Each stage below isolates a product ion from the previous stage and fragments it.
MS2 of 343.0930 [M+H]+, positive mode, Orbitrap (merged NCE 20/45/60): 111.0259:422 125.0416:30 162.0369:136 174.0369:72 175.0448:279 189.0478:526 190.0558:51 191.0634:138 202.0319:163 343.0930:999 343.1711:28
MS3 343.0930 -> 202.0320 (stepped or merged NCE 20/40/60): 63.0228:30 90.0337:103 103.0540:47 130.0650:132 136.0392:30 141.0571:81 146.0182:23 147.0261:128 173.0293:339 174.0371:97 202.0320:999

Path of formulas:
C18H19N2OS2+ -(C7H11NS)-> C11H8NOS+
Formula: C18H18N2OS2. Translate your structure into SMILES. Cc1ccsc1CCC(=O)NCc1ccnc(-c2ccsc2)c1.
